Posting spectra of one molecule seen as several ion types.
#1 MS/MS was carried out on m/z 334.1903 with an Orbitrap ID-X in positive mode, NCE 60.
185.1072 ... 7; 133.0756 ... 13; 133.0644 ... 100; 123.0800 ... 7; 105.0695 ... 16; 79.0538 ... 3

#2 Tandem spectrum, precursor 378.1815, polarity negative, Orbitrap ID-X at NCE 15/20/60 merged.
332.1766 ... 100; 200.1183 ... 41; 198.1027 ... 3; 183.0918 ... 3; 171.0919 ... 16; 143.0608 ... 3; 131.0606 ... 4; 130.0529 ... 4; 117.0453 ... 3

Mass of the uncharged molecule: 333.1830 from 334.1903 as [M+H]+; 333.1833 from 378.1815 as [M+HCOO]-.
What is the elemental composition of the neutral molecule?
C21H23N3O
Main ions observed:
from the [M+HCOO]- precursor, 332.1766 C21H22N3O-, 200.1183 C12H14N3-, 171.0919 C11H11N2-, 131.0606 C8H7N2-, 130.0529 C8H6N2-
Tentative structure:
Cc1ccc(C(=O)N2CCCC(c3nc4ccccc4[nH]3)C2)cc1C
